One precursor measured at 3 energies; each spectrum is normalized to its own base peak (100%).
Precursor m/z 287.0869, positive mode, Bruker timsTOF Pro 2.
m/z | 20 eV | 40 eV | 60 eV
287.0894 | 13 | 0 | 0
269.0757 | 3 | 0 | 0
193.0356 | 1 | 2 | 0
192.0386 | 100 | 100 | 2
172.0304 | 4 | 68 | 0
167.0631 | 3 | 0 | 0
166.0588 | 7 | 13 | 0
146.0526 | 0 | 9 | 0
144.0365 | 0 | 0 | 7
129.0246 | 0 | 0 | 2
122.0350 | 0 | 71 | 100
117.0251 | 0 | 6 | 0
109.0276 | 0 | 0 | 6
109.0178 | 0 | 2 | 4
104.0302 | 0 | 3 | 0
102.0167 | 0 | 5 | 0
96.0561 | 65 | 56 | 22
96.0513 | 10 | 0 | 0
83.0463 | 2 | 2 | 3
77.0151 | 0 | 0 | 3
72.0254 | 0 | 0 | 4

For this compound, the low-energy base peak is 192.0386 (C6H5F3N3O+) and the high-energy base peak is 122.0350 (C5H4N3O+).
Which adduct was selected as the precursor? [M+H]+. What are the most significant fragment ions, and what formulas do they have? 192.0386 C6H5F3N3O+; 166.0588 C5H7F3N3+; 122.0350 C5H4N3O+; 96.0561 C4H6N3+. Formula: C10H9F3N6O. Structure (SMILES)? O=C(Nc1cccnn1)Nc1ccn(CC(F)(F)F)n1.
